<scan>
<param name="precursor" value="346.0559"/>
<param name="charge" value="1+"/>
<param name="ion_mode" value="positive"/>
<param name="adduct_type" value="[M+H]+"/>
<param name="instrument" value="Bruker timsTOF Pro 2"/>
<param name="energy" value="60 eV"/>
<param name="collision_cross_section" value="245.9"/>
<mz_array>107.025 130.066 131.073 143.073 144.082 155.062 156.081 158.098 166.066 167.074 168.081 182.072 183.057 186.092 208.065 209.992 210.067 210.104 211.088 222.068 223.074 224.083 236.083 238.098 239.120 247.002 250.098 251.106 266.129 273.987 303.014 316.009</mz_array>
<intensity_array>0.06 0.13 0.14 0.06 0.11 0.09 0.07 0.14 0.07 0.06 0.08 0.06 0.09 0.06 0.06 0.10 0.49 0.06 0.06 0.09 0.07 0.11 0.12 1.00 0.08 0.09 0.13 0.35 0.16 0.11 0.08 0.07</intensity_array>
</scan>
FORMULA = C16H16BrN3O
NAME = 6-bromo-8-ethyl-1-(pyrimidine-5-carbonyl)-1,2,3,4-tetrahydroquinoline
SMILES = CCc1cc(Br)cc2c1N(C(=O)c1cncnc1)CCC2
